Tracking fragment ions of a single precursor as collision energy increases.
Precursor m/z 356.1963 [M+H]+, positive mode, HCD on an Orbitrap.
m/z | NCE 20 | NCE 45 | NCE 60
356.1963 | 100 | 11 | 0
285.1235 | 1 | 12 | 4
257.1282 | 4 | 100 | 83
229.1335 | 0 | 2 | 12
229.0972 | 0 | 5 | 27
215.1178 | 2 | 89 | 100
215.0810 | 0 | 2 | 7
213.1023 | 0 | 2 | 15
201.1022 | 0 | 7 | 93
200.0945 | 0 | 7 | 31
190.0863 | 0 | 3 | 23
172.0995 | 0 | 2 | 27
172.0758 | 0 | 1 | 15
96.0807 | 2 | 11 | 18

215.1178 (C13H15N2O+) becomes the base peak at high energy, while 356.1963 (C20H26N3O3+) holds that role at low energy.
Question: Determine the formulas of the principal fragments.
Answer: 285.1235 C16H17N2O3+, 257.1282 C15H17N2O2+, 229.1335 C14H17N2O+, 229.0972 C13H13N2O2+, 215.1178 C13H15N2O+, 213.1023 C13H13N2O+, 201.1022 C12H13N2O+, 200.0945 C12H12N2O+
Question: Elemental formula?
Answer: C20H25N3O3
Question: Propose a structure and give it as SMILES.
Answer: COc1ccc2c(C)cc(N3CCOC(C(=O)N4CCCC4)C3)nc2c1
